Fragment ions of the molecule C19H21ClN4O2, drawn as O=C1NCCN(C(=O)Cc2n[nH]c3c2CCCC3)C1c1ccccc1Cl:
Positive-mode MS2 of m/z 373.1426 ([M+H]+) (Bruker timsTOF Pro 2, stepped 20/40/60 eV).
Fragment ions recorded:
(81.071 2)
(91.055 2) C7H7+
(107.061 10) C6H7N2+
(108.081 2)
(135.092 100) C8H11N2+
(140.027 10) C7H7ClN+
(163.087 76) C9H11N2O+
(166.043 2) C9H9ClN+
(183.069 11) C9H12ClN2+
(205.145 9) C11H17N4+
(206.130 8) C11H16N3O+
(211.064 10) C10H12ClN2O+
(345.148 4) C18H22ClN4O+
(373.143 87) C19H22ClN4O2+
Ion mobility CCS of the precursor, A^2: 188.9
